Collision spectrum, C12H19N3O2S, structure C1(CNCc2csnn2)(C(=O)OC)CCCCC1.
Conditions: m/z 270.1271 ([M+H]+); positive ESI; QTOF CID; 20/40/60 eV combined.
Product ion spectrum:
#m/z  INTENSITY
70.995  266
83.086  22
95.086  50
100.022  49
128.029  999
238.102  122
270.127  235
